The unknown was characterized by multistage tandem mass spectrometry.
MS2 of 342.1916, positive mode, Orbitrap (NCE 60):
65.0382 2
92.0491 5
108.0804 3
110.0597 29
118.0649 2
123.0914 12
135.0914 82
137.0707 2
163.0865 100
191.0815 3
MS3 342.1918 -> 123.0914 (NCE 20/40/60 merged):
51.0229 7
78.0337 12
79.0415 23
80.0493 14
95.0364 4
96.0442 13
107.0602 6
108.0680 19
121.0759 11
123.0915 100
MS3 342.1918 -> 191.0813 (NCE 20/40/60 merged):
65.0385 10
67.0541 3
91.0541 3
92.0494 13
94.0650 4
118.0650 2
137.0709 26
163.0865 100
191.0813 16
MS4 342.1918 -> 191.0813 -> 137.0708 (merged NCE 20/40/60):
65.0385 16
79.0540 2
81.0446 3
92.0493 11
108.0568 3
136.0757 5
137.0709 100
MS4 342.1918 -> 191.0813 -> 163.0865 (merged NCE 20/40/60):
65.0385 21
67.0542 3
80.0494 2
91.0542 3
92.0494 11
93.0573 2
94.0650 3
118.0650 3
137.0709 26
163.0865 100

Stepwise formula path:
C18H24N5O2+ -(C11H13N3O2)-> C7H11N2+
C18H24N5O2+ -(C8H13N3)-> C10H11N2O2+ -(C3H2O)-> C7H9N2O+
C18H24N5O2+ -(C8H13N3)-> C10H11N2O2+ -(CO)-> C9H11N2O+
Q: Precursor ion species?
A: [M+H]+
Q: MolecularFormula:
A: C18H23N5O2
Q: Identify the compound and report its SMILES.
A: CC(C(=O)NCc1cccnc1N(C)C)n1nc2c(cc1=O)CCC2
